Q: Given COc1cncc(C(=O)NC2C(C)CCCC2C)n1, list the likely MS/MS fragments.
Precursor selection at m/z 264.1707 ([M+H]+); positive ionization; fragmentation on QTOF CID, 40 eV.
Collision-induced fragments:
{"moz": [69.070, 79.029, 82.030, 109.040, 127.051, 137.035, 154.062],
 "ab": [2, 3, 3, 100, 3, 11, 8],
 "annotation": ["C5H9+", "C4H3N2+", "C4H4NO+", "C5H5N2O+", "", "C6H5N2O2+", "C6H8N3O2+"]}
Ion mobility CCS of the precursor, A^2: 162.9
